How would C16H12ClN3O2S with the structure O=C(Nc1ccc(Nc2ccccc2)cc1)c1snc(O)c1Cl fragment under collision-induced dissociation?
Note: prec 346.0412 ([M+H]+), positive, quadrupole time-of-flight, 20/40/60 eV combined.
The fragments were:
(80.0504,5)
(90.9408,4)
(92.0502,7) [C6H6N+]
(93.0575,5) [C6H7N+]
(107.0610,40) [C6H7N2+]
(109.0528,8)
(118.9358,8) [C3ClOS+]
(135.9625,29) [C3H3ClNOS+]
(161.9417,22) [C4HClNO2S+]
(167.0736,3) [C12H9N+]
(183.0924,8) [C12H11N2+]
(211.0874,6) [C13H11N2O+]
(269.0027,15) [C10H8ClN3O2S+]
(273.0256,2)
(329.0156,3) [C16H10ClN2O2S+]
(346.0418,100) [C16H13ClN3O2S+]
Collision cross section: 187.1
